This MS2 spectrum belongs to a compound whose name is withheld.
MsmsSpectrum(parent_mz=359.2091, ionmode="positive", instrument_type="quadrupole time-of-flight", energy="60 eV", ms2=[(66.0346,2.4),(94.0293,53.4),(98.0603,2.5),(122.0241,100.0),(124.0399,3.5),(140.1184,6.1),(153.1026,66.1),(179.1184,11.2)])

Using [M+H]+, the arithmetic 359.2091 - 1.0073 gives 358.2018 Da for M.
Formula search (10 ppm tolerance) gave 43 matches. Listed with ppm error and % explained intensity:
C16H27FN4O4 +0.5 ppm, 100%
C17H31N2O4P -0.9 ppm, 100%
C12H26N10OS +1.8 ppm, 100%
C19H26N4O3 +3.7 ppm, 100%
Fragment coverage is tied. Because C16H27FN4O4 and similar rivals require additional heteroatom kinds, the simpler C19H26N4O3 is chosen (+3.7 ppm; RDBE 9).
Interpretation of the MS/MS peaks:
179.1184 C10H15N2O+, loss of C9H12N2O2
153.1026 C8H13N2O+, loss of C11H14N2O2
140.1184 C7H14N3+, loss of C12H13NO3
124.0399 C6H6NO2+, loss of C13H21N3O
122.0241 C6H4NO2+, loss of C13H23N3O
94.0293 C5H4NO+, loss of C14H23N3O2
Putative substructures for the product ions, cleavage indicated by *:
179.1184 *CCCC(c1nnc(CC)o1)C(*)C
124.0399 *Oc1ncccc1C(*)=O
122.0241 *Oc1ncccc1C(*)=O
94.0293 *Oc1ncccc1*
These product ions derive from CCc1nnc(C2CCCN(C(=O)c3cccnc3OC(C)C)C2C)o1, molecular formula C19H26N4O3.
